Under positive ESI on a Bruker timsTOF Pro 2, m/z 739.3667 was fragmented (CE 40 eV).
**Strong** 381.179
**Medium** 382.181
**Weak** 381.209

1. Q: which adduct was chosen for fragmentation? [2M+Na]+
2. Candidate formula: C20H26N2O4
3. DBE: 9
